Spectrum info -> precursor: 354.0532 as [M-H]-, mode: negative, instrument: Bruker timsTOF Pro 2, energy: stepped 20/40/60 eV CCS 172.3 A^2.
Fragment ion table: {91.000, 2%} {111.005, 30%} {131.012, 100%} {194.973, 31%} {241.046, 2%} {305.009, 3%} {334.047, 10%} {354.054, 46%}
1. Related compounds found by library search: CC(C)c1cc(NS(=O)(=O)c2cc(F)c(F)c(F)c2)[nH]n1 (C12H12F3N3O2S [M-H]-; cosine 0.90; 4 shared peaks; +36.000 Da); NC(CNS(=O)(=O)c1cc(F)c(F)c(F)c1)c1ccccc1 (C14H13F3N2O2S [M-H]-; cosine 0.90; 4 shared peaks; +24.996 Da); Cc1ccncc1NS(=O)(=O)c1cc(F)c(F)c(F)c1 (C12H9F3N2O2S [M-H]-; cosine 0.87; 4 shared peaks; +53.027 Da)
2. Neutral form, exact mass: 355.0602
3. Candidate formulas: C15H12F3N3O2S (+0.7 ppm), C11H14N7O3PS (-3.3 ppm), C20H9F4NO (-4.4 ppm), C15H18ClN3OS2 (+7.0 ppm); 124 CHNOPSFCl formulas within 10 ppm
4. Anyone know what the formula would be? C15H12F3N3O2S
5. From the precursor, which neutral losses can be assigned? FH (hydrogen fluoride) to 334.047
6. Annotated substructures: aniline nitrogen; nitrile; sulfonamide; benzene ring; aryl fluoride
7. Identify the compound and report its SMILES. CCNc1ccc(C#N)cc1NS(=O)(=O)c1ccc(F)c(F)c1F
